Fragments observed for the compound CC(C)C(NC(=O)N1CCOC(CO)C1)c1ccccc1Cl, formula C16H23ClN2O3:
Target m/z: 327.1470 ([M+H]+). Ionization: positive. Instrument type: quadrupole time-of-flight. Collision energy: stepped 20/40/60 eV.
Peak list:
peak_mz & Rel. Int. [%] \\
74.060 & 2 \\
89.039 & 4 \\
99.000 & 3 \\
100.076 & 7 \\
118.087 & 84 \\
125.016 & 100 \\
139.031 & 4 \\
144.066 & 2 \\
161.093 & 4 \\
167.062 & 6 \\
327.147 & 15 \\
Ion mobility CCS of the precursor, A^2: 173.6
